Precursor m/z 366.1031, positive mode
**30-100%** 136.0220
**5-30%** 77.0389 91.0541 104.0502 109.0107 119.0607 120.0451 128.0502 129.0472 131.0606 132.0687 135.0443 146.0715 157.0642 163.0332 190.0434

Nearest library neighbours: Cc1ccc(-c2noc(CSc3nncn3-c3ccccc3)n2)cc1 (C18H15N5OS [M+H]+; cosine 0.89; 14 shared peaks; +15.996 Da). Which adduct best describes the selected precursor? [M+H]+. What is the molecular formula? C18H15N5O2S. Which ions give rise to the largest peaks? 190.0434 C9H8N3S+, 146.0715 C8H8N3+, 77.0389 C6H5+. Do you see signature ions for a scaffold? 77.0389 = phenyl. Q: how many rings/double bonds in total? 14. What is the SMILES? COc1ccccc1-c1noc(CSc2nncn2-c2ccccc2)n1. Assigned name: 3-(2-methoxyphenyl)-5-{[(4-phenyl-4H-1,2,4-triazol-3-yl)sulfanyl]methyl}-1,2,4-oxadiazole. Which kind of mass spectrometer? Bruker timsTOF Pro 2. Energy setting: 60 eV. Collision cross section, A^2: 183.3.
